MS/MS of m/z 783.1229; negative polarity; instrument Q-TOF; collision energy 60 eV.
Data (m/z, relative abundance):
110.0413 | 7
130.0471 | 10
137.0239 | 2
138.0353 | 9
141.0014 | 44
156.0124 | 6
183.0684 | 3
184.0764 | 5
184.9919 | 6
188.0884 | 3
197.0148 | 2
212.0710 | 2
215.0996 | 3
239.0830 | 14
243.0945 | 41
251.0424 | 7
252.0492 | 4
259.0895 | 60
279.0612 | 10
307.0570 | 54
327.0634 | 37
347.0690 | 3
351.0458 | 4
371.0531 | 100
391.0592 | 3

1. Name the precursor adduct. [2M-H]-
2. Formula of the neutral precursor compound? C15H15F3N2O5S
3. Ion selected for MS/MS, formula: C30H29F6N4O10S2-
4. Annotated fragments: 184.9919 C7H5O4S-, 156.0124 C6H6NO2S-, 141.0014 C6H5O2S-, 130.0471 C6H6F2N-, 110.0413 C6H5FN-
5. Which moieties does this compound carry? carboxylic acid; amide; sulfonamide; benzene ring; trifluoromethyl
6. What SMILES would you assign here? O=C(O)c1ccc(S(=O)(=O)NCC(=O)N2CC=C(C(F)(F)F)CC2)cc1
